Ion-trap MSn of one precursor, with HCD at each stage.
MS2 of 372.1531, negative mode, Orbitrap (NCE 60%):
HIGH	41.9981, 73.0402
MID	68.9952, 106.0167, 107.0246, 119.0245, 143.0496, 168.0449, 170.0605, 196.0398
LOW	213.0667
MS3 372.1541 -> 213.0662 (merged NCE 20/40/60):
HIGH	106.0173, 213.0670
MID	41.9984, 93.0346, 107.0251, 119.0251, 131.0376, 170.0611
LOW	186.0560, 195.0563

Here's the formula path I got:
C17H21F3N3O3- -(C5H12F3NO)-> C12H9N2O2-
Q: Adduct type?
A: [M-H]-
Q: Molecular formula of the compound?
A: C17H22F3N3O3
Q: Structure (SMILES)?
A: CC(C)(C)NC(=O)NC(=O)CNC1Cc2ccccc2OC1C(F)(F)F
